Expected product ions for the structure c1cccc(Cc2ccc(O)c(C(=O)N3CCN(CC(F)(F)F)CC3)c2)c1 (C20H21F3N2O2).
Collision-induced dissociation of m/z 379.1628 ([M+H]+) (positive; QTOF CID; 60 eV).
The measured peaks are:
211.0764;100.0 C14H11O2+
182.0730;8.6 C13H10O+
181.0654;10.9
169.0957;50.4 C6H12F3N2+
168.0577;9.4
165.0707;70.0
155.0857;28.0 C12H11+
154.0780;19.7 C12H10+
153.0704;36.9 C12H9+
141.0707;15.9
129.0701;13.8
126.0530;37.2 C4H7F3N+
115.0550;15.5
106.0468;13.8 C4H6F2N+
105.0339;18.1 C7H5O+
91.0550;18.3
CCS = 185.3
